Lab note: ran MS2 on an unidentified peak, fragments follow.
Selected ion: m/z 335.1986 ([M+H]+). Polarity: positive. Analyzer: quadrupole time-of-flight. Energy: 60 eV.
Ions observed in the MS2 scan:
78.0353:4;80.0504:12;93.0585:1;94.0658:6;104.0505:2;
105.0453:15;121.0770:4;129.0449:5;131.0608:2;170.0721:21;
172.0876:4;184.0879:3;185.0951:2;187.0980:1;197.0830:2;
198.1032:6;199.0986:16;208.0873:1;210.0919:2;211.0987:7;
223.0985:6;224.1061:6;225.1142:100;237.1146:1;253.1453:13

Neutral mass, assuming [M+H]+: 335.1986 - 1.0073 = 334.1913 Da.
Even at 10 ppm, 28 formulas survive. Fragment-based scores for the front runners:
C16H31FN2S2 +0.2 ppm, 63%
C19H22N6 +2.2 ppm, 93%
C15H27FN2O5 +2.8 ppm, 73%
C11H26N8O2S +4.1 ppm, 64%
Formula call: C19H22N6 | +2.2 ppm | RDBE 12
Which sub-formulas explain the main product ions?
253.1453 C15H17N4+, loss of C4H6N2
225.1142 C13H13N4+, loss of C6H10N2
199.0986 C11H11N4+, loss of C8H12N2
170.0721 C10H8N3+, loss of C9H15N3
105.0453 C6H5N2+, loss of C13H18N4
Fragment-to-structure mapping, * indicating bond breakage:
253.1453 *C1CCCN(c2cc(C)nc(-c3ccncc3)n2)C1
170.0721 *c1cc(C)nc(-c2ccncc2)n1
This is 4-methyl-6-[3-(4-methyl-1H-pyrazol-1-yl)piperidin-1-yl]-2-(pyridin-4-yl)pyrimidine (C19H22N6): c1(-c2ccncc2)nc(C)cc(N2CCCC(n3cc(C)cn3)C2)n1
Stereo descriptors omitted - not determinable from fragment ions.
